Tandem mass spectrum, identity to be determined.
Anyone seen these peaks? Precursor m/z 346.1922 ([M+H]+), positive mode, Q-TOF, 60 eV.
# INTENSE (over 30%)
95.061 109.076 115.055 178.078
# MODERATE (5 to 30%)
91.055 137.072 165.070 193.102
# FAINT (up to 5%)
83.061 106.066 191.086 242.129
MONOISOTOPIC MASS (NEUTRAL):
345.1841
Determine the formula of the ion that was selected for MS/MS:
C22H24N3O+
Which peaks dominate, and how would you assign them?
193.102 C15H13+; 191.086 C15H11+; 178.078 C14H10+; 137.072 C7H9N2O+; 115.055 C9H7+; 109.076 C6H9N2+; 95.061 C5H7N2+; 91.055 C7H7+
Looking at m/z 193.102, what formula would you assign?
C15H13+
Product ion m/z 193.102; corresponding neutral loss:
C7H11N3O
Any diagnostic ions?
91.055 = benzyl/tropylium
Neutral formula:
C22H23N3O
Hydrogen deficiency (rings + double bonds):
13
Substructures:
amide; benzene ring; imidazole
What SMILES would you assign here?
Cn1cncc1CCC(=O)N1Cc2ccccc2CC1c1ccccc1
Identity:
3-(1-methyl-1H-imidazol-5-yl)-1-(3-phenyl-1,2,3,4-tetrahydroisoquinolin-2-yl)propan-1-one
